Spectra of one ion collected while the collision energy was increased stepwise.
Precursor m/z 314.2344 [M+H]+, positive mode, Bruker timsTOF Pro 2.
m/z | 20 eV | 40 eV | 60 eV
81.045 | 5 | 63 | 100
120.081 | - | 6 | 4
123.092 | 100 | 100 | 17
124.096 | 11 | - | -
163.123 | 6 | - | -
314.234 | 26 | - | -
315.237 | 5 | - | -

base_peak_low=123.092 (C7H11N2+); base_peak_high=81.045 (C4H5N2+)
{"formula": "C18H27N5", "smiles": "CCCn1cc(CNCC2CCN(C)C2c2cccnc2)cn1"}
